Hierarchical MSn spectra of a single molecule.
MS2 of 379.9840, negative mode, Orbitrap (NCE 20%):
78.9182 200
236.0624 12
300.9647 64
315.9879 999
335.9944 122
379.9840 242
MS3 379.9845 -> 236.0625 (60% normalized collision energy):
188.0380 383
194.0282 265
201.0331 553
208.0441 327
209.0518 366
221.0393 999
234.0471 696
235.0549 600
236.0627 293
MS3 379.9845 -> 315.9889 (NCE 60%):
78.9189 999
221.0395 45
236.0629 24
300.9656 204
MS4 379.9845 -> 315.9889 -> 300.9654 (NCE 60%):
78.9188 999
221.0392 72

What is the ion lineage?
C15H9BrF2N3O2- -(CH2BrFO2)-> C14H7FN3-
C15H9BrF2N3O2- -(CHFO2)-> C14H8BrFN3- -(CH3)-> C13H5BrFN3-
{"adduct": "[M-H]-", "formula": "C15H10BrF2N3O2", "smiles": "c1(C(=O)O)cc2c(ncn2C)c(F)c1Nc1ccc(Br)cc1F"}
